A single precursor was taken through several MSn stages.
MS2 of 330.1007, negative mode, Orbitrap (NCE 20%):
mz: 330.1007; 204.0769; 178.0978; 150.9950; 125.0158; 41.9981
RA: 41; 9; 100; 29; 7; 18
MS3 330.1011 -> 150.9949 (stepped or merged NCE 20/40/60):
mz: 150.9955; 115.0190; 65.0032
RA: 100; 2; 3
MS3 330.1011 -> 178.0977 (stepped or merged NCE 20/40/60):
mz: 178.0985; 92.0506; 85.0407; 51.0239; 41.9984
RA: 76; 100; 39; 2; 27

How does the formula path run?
C17H17ClN3O2- -(C9H13N3O)-> C8H4ClO-
C17H17ClN3O2- -(C8H5ClO)-> C9H12N3O-
ADDUCT: [M-H]-
FORMULA: C17H18ClN3O2
NAME: N-(2-{[(4-chlorophenyl)acetyl]amino}ethyl)-6-methylnicotinamide
SMILES: Cc1ccc(C(=O)NCCNC(=O)Cc2ccc(Cl)cc2)cn1
